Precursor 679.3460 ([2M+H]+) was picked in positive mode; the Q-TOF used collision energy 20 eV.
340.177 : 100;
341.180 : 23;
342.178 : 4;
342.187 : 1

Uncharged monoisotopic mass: 339.1695
Assigned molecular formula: C18H21N5O2
State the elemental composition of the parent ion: C36H43N10O4+
